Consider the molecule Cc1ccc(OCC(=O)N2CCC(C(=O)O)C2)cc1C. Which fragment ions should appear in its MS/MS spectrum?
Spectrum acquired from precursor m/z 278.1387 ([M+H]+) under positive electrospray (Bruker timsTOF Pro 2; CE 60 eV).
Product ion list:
big peaks: [77.0390 [C6H5+], 79.0545 [C6H7+], 91.0545 [C7H7+], 103.0547 [C8H7+], 105.0703 [C8H9+], 107.0492 [C7H7O+], 112.0762 [C6H10NO+]]
mid-size peaks: [68.0495 [C4H6N+], 70.0658 [C4H8N+], 87.0320 [C3H5NO2+], 114.0559 [C5H8NO2+], 128.0713 [C6H10NO2+]]
